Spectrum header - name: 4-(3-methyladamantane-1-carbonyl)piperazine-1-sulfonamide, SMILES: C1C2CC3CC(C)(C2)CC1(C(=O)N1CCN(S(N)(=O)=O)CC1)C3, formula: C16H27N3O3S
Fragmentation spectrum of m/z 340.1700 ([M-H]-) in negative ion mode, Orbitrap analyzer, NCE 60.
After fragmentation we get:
61.970/4 [NOS-] 77.965/100 [NO2S-] 78.973/10 [HNO2S-] 79.981/12 [H2NO2S-] 121.007/7 [C2H5N2O2S-] 192.139/37 [C12H18NO-] 218.154/13 [C14H20NO-] 261.197/21 [C16H25N2O-]
